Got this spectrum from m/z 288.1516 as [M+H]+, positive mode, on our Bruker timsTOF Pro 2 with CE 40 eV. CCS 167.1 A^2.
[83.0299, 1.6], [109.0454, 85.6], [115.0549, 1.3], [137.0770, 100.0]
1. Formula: C16H18FN3O
2. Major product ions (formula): 137.0770 C9H10F+, 109.0454 C7H6F+
3. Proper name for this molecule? 2-(2-fluorophenyl)-1-[3-(1H-imidazol-1-yl)azetidin-1-yl]-2-methylpropan-1-one
4. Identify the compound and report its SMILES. CC(C)(C(=O)N1CC(n2ccnc2)C1)c1ccccc1F
